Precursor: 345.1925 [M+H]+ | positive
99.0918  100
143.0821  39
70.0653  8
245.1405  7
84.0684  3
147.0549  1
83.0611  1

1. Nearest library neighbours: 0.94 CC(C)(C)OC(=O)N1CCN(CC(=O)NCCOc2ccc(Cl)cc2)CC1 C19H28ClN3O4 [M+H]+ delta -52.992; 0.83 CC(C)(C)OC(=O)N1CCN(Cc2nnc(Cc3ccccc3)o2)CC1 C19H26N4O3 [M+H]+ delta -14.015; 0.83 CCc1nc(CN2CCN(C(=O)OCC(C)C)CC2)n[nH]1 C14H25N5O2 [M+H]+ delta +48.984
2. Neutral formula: C18H24N4O3
3. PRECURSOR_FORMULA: C18H25N4O3+
4. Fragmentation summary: 143.0821 C6H11N2O2+; 99.0918 C5H11N2+; 70.0653 C4H8N+
5. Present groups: tertiary amine, carbamate, benzene ring, piperazine, pyrimidine
6. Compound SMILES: CC(C)(C)OC(=O)N1CCN(Cc2nc3ccccc3c(=O)[nH]2)CC1
7. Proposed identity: tert-butyl 4-[(4-oxo-3,4-dihydroquinazolin-2-yl)methyl]piperazine-1-carboxylate
8. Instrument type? Bruker timsTOF Pro 2
9. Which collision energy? 40 eV
10. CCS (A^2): 189.6
